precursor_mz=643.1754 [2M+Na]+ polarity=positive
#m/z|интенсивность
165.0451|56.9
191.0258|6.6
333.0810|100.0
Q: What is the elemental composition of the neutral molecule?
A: C13H18N4OS2
Q: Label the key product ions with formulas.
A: 191.0258 C7H8N2NaOS+
Q: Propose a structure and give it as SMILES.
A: Cc1nc(CN(C)C(=O)NC(C)c2csc(C)n2)cs1
Q: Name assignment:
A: 3-methyl-1-[1-(2-methyl-1,3-thiazol-4-yl)ethyl]-3-[(2-methyl-1,3-thiazol-4-yl)methyl]urea
Q: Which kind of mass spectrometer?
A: Bruker timsTOF Pro 2
Q: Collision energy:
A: 60 eV
Q: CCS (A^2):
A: 239.6
